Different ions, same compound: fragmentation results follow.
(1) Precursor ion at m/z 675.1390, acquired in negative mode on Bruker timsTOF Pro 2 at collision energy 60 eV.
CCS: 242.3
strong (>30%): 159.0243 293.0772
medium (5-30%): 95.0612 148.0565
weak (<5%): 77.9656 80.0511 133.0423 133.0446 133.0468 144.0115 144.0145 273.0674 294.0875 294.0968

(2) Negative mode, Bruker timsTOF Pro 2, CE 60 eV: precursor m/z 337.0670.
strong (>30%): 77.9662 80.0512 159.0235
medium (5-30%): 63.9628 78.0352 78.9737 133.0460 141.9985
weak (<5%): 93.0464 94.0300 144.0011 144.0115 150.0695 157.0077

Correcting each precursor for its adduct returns 338.0731 from 675.1390 as [2M-H]-; 338.0743 from 337.0670 as [M-H]-.
{"formula": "C15H15FN2O4S", "fragments": "from the [M-H]- precursor, 159.0235 C5H7N2O2S-, 133.0460 C9H6F-, 78.9737 HNO2S-, 78.0352 C5H4N-, 77.9662 NO2S-", "smiles": "Fc1ccc2c(c1)CCC2NS(=O)(=O)c1cc(C(=O)O)n(C)c1"}
